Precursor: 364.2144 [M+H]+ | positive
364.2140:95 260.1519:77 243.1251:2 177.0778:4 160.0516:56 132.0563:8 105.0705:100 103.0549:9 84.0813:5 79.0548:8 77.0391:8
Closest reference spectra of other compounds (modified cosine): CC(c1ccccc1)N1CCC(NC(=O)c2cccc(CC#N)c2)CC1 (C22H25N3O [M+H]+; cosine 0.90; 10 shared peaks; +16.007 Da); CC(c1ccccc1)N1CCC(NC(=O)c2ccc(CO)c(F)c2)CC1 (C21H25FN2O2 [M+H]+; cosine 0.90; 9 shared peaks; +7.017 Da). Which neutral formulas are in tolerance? C15H27F2N5O3 (-3.0 ppm), C21H25N5O (+3.3 ppm), C13H29N7O3S (+5.1 ppm), C13H24F3N9 (-9.8 ppm); 30 CHNOPSFCl formulas within 10 ppm. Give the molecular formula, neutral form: C21H25N5O. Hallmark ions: 84.0813 = tetrahydropyridinium (piperidine type), 77.0391 = phenyl. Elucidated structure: C1CN(C(C)c2ccccc2)CCC1NC(=O)c1cnc2n[nH]c(C)c2c1. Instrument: Bruker timsTOF Pro 2. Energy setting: stepped 20/40/60 eV.
